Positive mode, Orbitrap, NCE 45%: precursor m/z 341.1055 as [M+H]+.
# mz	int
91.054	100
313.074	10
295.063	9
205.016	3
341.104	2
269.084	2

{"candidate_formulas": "C19H17ClN2O2 (+1.1 ppm), C9H20N6O4S2 (-1.5 ppm), C7H20ClF2N6O3P (-2.6 ppm), C10H21F4N2O2PS (-4.5 ppm); 44 CHNOPSFCl formulas within 5 ppm", "formula": "C19H17ClN2O2", "groups": "ester, benzene ring, pyridine, aryl chloride", "smiles": "CCOC(=O)c1cnc2c(Cl)cccc2c1NCc1ccccc1"}
